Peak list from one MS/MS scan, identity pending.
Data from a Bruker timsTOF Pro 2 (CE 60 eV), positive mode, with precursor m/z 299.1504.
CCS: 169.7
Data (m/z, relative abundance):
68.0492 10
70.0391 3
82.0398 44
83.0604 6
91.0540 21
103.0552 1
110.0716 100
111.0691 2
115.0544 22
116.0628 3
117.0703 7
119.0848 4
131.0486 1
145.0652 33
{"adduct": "[M+H]+", "formula": "C16H18N4O2", "smiles": "Cc1ccc2occ(CC(=O)NC(C)(C)c3nnc[nH]3)c2c1"}
